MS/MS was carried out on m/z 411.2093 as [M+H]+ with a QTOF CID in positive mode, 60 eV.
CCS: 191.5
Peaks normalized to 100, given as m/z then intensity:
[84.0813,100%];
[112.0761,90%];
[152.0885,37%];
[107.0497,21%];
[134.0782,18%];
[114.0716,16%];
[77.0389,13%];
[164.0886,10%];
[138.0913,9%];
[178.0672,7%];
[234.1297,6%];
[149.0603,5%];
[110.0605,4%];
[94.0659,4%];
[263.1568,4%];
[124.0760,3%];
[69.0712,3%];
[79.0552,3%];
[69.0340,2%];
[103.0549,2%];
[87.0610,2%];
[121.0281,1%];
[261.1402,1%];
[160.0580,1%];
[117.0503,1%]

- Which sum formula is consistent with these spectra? C21H28F2N2O4
- SMILES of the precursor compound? O=C(CCOc1ccccc1)N1CCCC(C(=O)N2CCC(O)(C(F)F)CC2)C1
